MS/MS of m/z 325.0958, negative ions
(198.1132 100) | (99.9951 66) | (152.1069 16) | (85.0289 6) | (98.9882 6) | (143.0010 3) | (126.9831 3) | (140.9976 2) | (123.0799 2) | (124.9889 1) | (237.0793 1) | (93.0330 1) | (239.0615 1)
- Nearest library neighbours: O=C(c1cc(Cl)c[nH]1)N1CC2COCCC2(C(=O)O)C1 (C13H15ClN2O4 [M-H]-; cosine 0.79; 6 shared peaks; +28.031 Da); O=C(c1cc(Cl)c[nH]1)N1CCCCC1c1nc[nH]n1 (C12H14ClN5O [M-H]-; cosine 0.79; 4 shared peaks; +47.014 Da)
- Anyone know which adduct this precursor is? [M-H]-
- Neutral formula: C15H19ClN2O4
- Structure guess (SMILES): O=C(c1cc(Cl)c[nH]1)N1CCC(C2CCC(C(=O)O)O2)CC1
- Instrument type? Bruker timsTOF Pro 2
- Collision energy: 60 eV
- CCS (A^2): 172.4
